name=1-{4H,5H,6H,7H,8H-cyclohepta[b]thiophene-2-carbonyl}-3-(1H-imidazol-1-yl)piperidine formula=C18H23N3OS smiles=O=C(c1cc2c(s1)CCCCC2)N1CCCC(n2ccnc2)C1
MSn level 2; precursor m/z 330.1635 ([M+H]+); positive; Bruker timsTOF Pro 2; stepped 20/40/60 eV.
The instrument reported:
| m/z | rel. int. | ion |
|---|---|---|
| 330.164 | 27 | C18H24N3OS+ |
| 262.127 | 17 | C15H20NOS+ |
| 181.050 | 5 |  |
| 179.053 | 100 | C10H11OS+ |
| 117.070 | 4 |  |
